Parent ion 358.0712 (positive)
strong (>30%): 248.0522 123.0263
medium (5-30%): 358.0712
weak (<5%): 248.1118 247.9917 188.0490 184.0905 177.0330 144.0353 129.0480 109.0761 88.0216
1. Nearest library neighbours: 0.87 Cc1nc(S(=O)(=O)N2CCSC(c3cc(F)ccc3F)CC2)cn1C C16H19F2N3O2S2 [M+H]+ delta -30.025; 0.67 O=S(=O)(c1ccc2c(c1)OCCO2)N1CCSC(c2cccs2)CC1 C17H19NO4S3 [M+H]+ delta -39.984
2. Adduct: [M+H]+
3. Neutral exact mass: 357.0639
4. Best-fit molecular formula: C14H19N3O2S3
5. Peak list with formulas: 248.0522 C8H14N3O2S2+, 184.0905 C8H14N3S+, 123.0263 C7H7S+
6. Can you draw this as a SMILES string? Cc1nc(S(=O)(=O)N2CCSC(c3cccs3)CC2)cn1C
7. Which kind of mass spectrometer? Orbitrap ID-X
8. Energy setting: 20% (normalized)
